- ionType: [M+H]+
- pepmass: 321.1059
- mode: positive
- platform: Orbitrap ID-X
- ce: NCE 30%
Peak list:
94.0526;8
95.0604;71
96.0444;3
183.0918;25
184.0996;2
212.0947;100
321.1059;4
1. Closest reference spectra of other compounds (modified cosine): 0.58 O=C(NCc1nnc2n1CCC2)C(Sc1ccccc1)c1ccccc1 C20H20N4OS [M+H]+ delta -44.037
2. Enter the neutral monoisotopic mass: 320.0983
3. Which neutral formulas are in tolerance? C19H16N2OS (+0.9 ppm), C17H18FO3P (+2.7 ppm), C10H22ClFN2O4S (+4.2 ppm), C16H14F6 (-4.2 ppm), C12H20ClF3O4 (-5.0 ppm); 37 CHNOPSFCl formulas within 5 ppm
4. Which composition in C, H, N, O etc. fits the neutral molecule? C19H16N2OS
5. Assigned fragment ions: 212.0947 C13H12N2O+; 183.0918 C12H11N2+; 95.0604 C5H7N2+; 94.0526 C5H6N2+
6. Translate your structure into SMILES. c1ccc(SC(C(=O)Nc2ccncc2)c2ccccc2)cc1
7. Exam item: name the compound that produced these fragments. 2-phenyl-2-(phenylsulfanyl)-N-(pyridin-4-yl)acetamide
